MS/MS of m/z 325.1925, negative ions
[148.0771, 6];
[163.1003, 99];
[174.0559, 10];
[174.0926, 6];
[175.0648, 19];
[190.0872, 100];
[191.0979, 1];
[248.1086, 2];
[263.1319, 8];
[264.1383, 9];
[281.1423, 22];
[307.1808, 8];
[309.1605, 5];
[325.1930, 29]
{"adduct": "[M-H]-", "formula": "C20H26N2O2", "name": "N-(5-tert-butyl-2-hydroxyphenyl)-4-[(dimethylamino)methyl]benzamide", "smiles": "CN(C)Cc1ccc(C(=O)Nc2cc(C(C)(C)C)ccc2O)cc1", "instrument": "Bruker timsTOF Pro 2", "collision_energy": "40 eV", "ccs": "195.8"}
